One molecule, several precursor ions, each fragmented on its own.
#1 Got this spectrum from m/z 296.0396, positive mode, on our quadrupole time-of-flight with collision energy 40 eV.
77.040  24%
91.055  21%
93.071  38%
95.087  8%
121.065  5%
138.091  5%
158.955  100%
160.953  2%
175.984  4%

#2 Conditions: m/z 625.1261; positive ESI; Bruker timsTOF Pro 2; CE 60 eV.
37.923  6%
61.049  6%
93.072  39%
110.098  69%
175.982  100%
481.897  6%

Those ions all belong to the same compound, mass 312.0589 from 296.0396 as [M+H-NH3]+; 312.0594 from 625.1261 as [2M+H]+.
Formula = C12H17BrN4O
Fragments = from the [M+H-NH3]+ precursor, 158.955 C4H4BrN2+, 95.087 C7H11+, 93.071 C7H9+, 91.055 C7H7+, 77.040 C6H5+
Smiles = NC1CC2CC(C(=O)NCc3[nH]ncc3Br)CC12
Name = 6-amino-N-[(4-bromo-1H-pyrazol-5-yl)methyl]bicyclo[3.2.0]heptane-3-carboxamide
